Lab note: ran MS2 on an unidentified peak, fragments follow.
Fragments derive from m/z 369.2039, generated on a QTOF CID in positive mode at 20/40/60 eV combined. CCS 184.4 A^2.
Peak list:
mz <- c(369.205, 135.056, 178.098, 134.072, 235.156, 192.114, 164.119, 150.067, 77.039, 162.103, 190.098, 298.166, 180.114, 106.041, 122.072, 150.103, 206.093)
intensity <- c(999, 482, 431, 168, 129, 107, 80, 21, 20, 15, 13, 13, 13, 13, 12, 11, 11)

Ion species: [M+H]+. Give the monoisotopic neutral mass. 368.1961. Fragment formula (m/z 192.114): C10H14N3O+. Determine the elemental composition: C19H24N6O2. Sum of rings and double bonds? 11. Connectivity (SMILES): O=C(c1n[nH]c2c1CCC2)N1CCOC(c2ccnc(N3CCCC3)n2)C1. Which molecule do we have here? 4-{1H,4H,5H,6H-cyclopenta[c]pyrazole-3-carbonyl}-2-[2-(pyrrolidin-1-yl)pyrimidin-4-yl]morpholine.
